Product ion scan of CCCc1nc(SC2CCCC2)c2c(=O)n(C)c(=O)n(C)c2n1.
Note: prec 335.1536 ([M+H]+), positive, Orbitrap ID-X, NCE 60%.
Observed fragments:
high (>30%):
267.0914 [C11H15N4O2S+]
mid (5-30%):
74.0058,82.0287,141.0118,210.0698,238.0523 [C9H10N4O2S+]
low (<5%):
68.0130,98.0059,107.0240,176.0821,239.0599 [C9H11N4O2S+]
